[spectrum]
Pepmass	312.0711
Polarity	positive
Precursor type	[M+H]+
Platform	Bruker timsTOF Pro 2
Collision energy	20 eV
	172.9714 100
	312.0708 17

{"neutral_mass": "311.0633", "formula": "C13H18BrN3O", "smiles": "CC1(C)CCCC1NC(=O)Nc1ccncc1Br"}
